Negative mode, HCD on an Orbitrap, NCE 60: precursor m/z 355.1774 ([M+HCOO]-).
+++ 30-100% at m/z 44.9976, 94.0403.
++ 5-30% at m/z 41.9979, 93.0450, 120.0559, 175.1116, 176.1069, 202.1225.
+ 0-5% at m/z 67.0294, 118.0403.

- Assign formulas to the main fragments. 41.9979 CNO-
- Indicative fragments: 41.9979 = cyanate
- Determine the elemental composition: C18H22N4O
- Structure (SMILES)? c1nccc(NC2CN(C(=O)c3ccc(C(C)(C)C)cc3)C2)n1
